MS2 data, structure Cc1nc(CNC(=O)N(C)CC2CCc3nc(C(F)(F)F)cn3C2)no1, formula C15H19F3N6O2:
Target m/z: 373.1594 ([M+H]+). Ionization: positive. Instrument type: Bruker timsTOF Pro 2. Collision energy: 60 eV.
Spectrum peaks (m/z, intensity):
183.073 100 C9H9F2N2+
181.057 74 C9H7F2N2+
201.064 61 C9H8F3N2+
168.050 46
203.080 43 C9H10F3N2+
189.063 40 C8H8F3N2+
169.057 37 C8H7F2N2+
149.032 30 C5H4F3N2+
163.067 30 C9H8FN2+
187.048 26 C8H6F3N2+
143.041 19 C6H5F2N2+
110.060 19 C6H8NO+
132.069 18
163.048 16 C6H6F3N2+
155.042 15
188.056 11
92.050 8 C6H6N+
84.081 8 C5H10N+
161.051 7 C9H6FN2+
97.040 6
